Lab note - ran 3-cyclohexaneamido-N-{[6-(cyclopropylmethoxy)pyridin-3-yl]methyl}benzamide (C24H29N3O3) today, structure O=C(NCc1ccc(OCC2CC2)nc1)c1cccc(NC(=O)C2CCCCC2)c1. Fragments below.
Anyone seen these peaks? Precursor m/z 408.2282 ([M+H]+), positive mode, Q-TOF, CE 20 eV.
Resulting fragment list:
96.0454	3	C5H6NO+
108.0453	16	C6H6NO+
150.0920	4	C9H12NO+
162.0921	18	C10H12NO+
230.1183	12	C14H16NO2+
244.1089	12	C13H14N3O2+
247.1446	65	C14H19N2O2+
298.1560	4	C17H20N3O2+
301.1922	43
354.1818	100	C20H24N3O3+
408.2287	80	C24H30N3O3+
Ion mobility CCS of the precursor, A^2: 205.7
